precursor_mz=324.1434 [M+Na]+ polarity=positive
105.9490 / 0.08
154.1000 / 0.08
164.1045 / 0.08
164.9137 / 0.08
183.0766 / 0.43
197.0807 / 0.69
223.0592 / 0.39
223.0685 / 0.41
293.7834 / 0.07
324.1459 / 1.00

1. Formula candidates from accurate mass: C15H19N5O2 (+1.0 ppm), C10H22F3N5S (-2.1 ppm), C10H20ClN9 (+3.9 ppm); 23 CHNOPSFCl formulas within 10 ppm
2. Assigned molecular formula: C15H19N5O2
3. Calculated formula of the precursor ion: C15H19N5NaO2+
4. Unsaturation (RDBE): 9
5. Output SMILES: C1CCC(CNC(=O)Nc2cc(C)nn2-c2ccccn2)O1
6. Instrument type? Bruker timsTOF Pro 2
7. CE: 20/40/60 eV combined
8. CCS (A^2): 177.1
